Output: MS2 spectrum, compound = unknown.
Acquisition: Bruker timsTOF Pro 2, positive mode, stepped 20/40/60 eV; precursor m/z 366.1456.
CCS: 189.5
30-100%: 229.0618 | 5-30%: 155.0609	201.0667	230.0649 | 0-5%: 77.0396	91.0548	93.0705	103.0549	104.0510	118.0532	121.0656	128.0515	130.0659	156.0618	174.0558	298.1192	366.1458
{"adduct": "[M+H]+", "formula": "C20H19N3O4", "smiles": "Cc1c(C(=O)O)cnn1-c1ccc(C(=O)N2CCCC2c2ccco2)cc1"}
